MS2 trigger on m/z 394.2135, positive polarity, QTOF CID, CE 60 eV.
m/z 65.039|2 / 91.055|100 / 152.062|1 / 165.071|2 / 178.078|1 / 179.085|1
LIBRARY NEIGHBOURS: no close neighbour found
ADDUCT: [M+H]+
FORMULA: C23H27N3O3
FRAGMENTS: 91.055 C7H7+
SMILES: COc1ccccc1C(NC(=O)N1CCC2(CC1)CNC(=O)C2)c1ccccc1
